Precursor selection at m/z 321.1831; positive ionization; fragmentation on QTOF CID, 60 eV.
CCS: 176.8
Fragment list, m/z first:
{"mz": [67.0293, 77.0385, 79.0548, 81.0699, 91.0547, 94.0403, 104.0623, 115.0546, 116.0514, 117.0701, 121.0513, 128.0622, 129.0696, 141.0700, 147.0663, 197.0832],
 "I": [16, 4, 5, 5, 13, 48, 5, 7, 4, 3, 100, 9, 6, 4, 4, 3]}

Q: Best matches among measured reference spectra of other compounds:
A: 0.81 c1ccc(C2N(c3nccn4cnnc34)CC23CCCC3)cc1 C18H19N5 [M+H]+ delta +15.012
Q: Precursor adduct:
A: [M+H]+
Q: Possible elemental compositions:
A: C15H29FN2S2 (+0.6 ppm), C18H20N6 (+2.7 ppm), C9H23F3N6O3 (-8.0 ppm); 27 CHNOPSFCl formulas within 10 ppm
Q: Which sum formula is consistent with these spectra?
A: C18H20N6
Q: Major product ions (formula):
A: 141.0700 C11H9+; 129.0696 C10H9+; 128.0622 C10H8+; 115.0546 C9H7+; 104.0623 C8H8+; 91.0547 C7H7+; 81.0699 C6H9+; 79.0548 C6H7+
Q: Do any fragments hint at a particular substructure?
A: 91.0547 = benzyl/tropylium; 77.0385 = phenyl
Q: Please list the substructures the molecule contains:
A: benzene ring
Q: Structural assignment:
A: c1ccc(C2N(c3nccn4nnnc34)CC23CCCCC3)cc1
